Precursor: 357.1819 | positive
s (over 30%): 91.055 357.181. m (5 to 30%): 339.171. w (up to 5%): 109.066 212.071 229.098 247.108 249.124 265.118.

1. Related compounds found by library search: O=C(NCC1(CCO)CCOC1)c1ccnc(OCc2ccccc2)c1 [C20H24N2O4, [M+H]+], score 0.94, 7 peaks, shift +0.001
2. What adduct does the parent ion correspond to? [M+H]+
3. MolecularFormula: C20H24N2O4
4. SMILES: O=C(NCC1(CO)CCOCC1)c1ccnc(OCc2ccccc2)c1
5. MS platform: Bruker timsTOF Pro 2
6. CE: 20 eV
7. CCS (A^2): 192.2
